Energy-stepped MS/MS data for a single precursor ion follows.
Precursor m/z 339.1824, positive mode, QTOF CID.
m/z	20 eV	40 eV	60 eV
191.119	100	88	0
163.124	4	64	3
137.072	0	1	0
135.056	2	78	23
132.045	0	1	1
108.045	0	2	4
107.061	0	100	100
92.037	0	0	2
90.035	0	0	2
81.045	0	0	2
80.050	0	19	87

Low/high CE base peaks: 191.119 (C11H15N2O+) / 107.061 (C6H7N2+).
1. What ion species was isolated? [M+H]+
2. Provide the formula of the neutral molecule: C19H22N4O2
3. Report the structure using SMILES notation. CC(C)Cn1ncc(C(=O)NCc2nc3ccccc3o2)c1C1CC1
4. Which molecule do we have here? N-[(1,3-benzoxazol-2-yl)methyl]-5-cyclopropyl-1-(2-methylpropyl)-1H-pyrazole-4-carboxamide
